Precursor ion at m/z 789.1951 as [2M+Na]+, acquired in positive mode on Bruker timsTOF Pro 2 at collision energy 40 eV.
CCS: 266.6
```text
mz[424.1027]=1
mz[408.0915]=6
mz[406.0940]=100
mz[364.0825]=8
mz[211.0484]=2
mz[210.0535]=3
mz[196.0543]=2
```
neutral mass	383.1037
formula	C20H18ClN3O3
groups	amide, benzene ring, aryl chloride
smiles	CCOc1ccc(-c2noc(C3Cc4ccccc4N3C(C)=O)n2)cc1Cl
